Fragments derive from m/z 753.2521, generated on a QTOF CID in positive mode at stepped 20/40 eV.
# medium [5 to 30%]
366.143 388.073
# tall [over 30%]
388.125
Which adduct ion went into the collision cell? [2M+Na]+
Based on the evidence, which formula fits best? C19H19N5OS
